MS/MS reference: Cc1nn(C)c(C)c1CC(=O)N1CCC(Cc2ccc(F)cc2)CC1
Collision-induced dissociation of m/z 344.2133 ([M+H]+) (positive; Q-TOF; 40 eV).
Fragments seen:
#m/z,I(rel)
109.0453,3
123.0921,100
151.0870,8
194.1343,18
344.2134,12
